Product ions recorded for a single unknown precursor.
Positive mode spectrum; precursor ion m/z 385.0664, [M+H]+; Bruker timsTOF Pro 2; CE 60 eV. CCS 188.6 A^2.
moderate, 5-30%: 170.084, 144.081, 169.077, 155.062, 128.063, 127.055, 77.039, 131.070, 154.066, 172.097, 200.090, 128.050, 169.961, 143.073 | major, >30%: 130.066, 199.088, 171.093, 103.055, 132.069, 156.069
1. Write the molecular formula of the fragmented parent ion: C18H18BrN4O+
2. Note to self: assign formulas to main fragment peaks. 199.088 C12H11N2O+, 171.093 C11H11N2+, 156.069 C10H8N2+
3. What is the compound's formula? C18H17BrN4O
4. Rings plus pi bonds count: 12
5. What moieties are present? amide, benzene ring, pyridine, pyrazole, aryl bromide
6. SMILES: c1cc(C(=O)Nc2ncc(C)cc2Br)ccc1-n1nc(C)cc1C
